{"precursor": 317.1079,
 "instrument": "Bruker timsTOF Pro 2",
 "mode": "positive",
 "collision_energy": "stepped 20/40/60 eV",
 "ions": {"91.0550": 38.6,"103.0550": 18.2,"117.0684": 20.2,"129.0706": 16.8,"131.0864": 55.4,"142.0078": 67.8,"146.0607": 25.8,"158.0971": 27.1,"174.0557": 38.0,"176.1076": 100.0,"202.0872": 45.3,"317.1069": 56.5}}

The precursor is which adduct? [M+H]+
Elemental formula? C15H16N4O2S
Elucidated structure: Cc1nnc(NC(=O)N2CCC3(C2)OCc2ccccc23)s1
